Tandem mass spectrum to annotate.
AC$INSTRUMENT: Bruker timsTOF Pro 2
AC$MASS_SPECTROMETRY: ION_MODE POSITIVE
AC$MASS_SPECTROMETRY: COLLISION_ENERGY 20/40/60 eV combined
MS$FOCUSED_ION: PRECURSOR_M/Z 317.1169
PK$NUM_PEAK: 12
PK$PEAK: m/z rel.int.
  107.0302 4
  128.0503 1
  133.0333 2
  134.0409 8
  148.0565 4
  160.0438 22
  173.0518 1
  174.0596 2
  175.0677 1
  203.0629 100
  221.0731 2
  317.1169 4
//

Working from [M+H]+: M = 317.1169 - 1.0073 = 316.1096 Da.
Of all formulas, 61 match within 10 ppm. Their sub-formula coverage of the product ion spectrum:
C13H20N2O5S +1.0 ppm, 97%
C8H21ClN6O3S +3.8 ppm, 98%
C14H13FN6O2 +3.9 ppm, 100%
Of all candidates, C14H13FN6O2 explains the product ions best (+3.9 ppm, RDBE 11).
Explained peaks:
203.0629 C11H8FN2O+, loss of C3H6N4O
160.0438 C9H5FN2+, loss of C5H9N4O2
Fragments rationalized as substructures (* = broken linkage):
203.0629 *C(=O)c1cc(C)n(-c2ccc(F)cc2)n1
160.0438 *c1cc(*)n(-c2ccc(F)cc2)n1
It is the C14H13FN6O2 compound drawn as COc1nc(NC(=O)c2cc(C)n(-c3ccc(F)cc3)n2)n[nH]1.
